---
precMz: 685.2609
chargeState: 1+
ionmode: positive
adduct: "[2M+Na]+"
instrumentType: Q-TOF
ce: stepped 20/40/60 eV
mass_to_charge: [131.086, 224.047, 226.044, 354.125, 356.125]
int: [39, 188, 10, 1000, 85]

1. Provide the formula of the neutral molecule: C17H21N3O2S
2. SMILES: Cc1ccc2c(c1)CCC2NS(=O)(=O)c1cnn(C2CCC2)c1
3. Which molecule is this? 1-cyclobutyl-N-(5-methyl-2,3-dihydro-1H-inden-1-yl)-1H-pyrazole-4-sulfonamide
